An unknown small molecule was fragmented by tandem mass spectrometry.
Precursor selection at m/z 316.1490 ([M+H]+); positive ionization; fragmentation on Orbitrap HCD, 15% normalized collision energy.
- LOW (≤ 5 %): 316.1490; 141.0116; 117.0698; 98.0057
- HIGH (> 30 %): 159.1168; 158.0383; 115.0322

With [M+H]+ as the ion type, we get M = 316.1490 - 1.0073 = 315.1417.
There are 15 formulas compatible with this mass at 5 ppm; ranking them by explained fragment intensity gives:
C14H22FN3O2S +0.2 ppm, 100%
C17H21N3OS +3.8 ppm, 100%
C9H23ClFN7S +2.9 ppm, 98%
Candidate C17H21N3OS preferred (+3.8 ppm, RDBE 9); candidates such as C14H22FN3O2S achieve the same coverage only with more heteroatom kinds.
Main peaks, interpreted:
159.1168 C12H15+, loss of C5H7N3OS
158.0383 C5H8N3OS+, loss of C12H14
115.0322 C4H7N2S+, loss of C13H15NO
Possible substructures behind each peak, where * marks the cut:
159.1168 *C1CCC(C)(C)c2ccccc21
158.0383 *NC(=O)NCc1nccs1
115.0322 *NCc1nccs1
Taken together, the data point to CC1(C)CCC(NC(=O)NCc2nccs2)c2ccccc21 (C17H21N3OS).
